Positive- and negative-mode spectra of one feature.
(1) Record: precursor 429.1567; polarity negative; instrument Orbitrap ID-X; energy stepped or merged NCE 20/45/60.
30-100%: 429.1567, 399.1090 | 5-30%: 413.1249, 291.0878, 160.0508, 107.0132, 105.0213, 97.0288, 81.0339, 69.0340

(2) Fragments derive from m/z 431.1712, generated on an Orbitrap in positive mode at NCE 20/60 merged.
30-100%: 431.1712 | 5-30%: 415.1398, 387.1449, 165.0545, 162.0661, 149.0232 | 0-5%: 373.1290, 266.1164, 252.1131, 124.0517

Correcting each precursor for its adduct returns 430.1640 from 429.1567 as [M-H]-; 430.1639 from 431.1712 as [M+H]+.
Formula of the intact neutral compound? C24H22N4O4. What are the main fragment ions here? from the [M+H]+ precursor, 415.1398 C23H19N4O4+, 387.1449 C22H19N4O3+, 165.0545 C9H9O3+, 162.0661 C8H8N3O+, 149.0232 C8H5O3+. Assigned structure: COc1ccc(C(=O)Nc2ccc(-n3c(C)nc4ncccc4c3=O)cc2C)cc1OC.
